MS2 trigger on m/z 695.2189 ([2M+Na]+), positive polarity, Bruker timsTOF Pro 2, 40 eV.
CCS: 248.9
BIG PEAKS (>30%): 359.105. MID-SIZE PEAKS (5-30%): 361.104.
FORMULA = C16H20N2O4S
